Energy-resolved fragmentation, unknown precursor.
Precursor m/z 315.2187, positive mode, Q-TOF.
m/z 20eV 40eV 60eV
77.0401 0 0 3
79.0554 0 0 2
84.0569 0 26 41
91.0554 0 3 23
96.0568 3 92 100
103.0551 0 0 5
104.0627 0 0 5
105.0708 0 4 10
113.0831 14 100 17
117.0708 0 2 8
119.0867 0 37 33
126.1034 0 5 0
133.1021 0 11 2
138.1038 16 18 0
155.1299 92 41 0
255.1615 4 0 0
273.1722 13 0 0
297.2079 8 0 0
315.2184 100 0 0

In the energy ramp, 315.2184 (C18H27N4O+) starts as the base peak and 96.0568 (C4H6N3+) ends as it.
Which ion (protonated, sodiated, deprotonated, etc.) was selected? [M+H]+
Product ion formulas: 273.1722 C15H21N4O+; 155.1299 C7H15N4+; 138.1038 C7H12N3+; 133.1021 C10H13+; 119.0867 C9H11+; 113.0831 C4H9N4+; 96.0568 C4H6N3+; 91.0554 C7H7+
Top-ranked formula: C18H26N4O
Resolved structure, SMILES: CCc1ccc(CCC(=O)NCCc2nncn2C(C)C)cc1
